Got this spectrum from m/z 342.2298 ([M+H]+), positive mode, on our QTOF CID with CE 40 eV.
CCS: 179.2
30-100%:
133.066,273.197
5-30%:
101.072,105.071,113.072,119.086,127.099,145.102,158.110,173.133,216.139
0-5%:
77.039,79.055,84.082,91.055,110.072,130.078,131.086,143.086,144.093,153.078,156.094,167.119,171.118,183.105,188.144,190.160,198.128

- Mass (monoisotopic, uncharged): 341.2216
- Composition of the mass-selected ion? C19H28N5O+
- Peak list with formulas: 273.197 C17H25N2O+; 216.139 C14H18NO+; 173.133 C13H17+; 145.102 C11H13+; 127.099 C5H11N4+; 119.086 C9H11+; 113.072 C5H9N2O+; 105.071 C8H9+
- m/z 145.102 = C11H13+
- Which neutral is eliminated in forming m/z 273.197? C2H3N3
- Candidate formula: C19H27N5O
- double_bond_equivalents: 9
- Substructures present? urea, benzene ring, piperidine
- Give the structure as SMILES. Cc1cccc(C2CCCCN2C(=O)NC(C)Cn2cncn2)c1C
